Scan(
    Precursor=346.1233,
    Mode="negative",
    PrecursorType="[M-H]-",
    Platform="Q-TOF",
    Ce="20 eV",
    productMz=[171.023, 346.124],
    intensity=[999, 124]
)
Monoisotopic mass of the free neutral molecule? 347.1304. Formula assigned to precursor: C17H20N3O3S-. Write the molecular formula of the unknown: C17H21N3O3S. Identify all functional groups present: sulfone, urea, benzene ring, pyridine. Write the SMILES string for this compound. c1cc(C(C)NC(=O)Nc2cc(S(C)(=O)=O)ccn2)cc(C)c1C.
